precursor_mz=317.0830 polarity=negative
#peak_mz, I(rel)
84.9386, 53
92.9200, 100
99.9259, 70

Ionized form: [M+Cl]-. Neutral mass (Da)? 282.1135. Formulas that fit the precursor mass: C14H19ClN2O2 (+0.3 ppm), C11H22O6S (-0.4 ppm), C10H17F3N4S (+3.5 ppm); 12 CHNOPSFCl formulas within 5 ppm. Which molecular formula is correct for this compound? C14H19ClN2O2. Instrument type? Orbitrap ID-X. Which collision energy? 60% (normalized).
